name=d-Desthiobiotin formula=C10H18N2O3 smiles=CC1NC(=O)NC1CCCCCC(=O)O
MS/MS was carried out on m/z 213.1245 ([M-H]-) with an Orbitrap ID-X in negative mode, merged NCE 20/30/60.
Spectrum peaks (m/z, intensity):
41.9983  43% (CNO-), 96.0816  3% (C6H10N-), 169.1346  15% (C9H17N2O-), 170.1186  16% (C9H16NO2-), 213.1241  100% (C10H17N2O3-)
